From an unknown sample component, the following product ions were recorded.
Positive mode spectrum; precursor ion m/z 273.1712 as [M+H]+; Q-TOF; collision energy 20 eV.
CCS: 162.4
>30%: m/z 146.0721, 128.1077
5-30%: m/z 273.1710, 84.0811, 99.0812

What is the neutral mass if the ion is [M+H]+? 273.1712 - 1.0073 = 272.1639 Da.
My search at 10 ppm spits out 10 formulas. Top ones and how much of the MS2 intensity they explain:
C15H20N4O +0.8 ppm, 100%
C12H21FN4O2 -3.4 ppm, 100%
C13H25N2O2P -5.3 ppm, 100%
C14H25ClN2O -5.9 ppm, 100%
Tied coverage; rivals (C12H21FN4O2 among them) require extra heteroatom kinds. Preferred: C15H20N4O, +0.8 ppm, RDBE 8.
Breaking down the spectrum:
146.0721 C8H8N3+, loss of C7H13NO
128.1077 C7H14NO+, loss of C8H7N3
99.0812 C6H11O+, loss of C9H10N4
84.0811 C5H10N+, loss of C10H11N3O
Possible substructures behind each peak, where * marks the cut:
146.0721 *c1nncn1-c1ccccc1
128.1077 *CNC(C)C1CCCO1
99.0812 *C(C)C1CCCO1
Match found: C15H20N4O / c1(-n2cnnc2CNC(C)C2CCCO2)ccccc1
Heads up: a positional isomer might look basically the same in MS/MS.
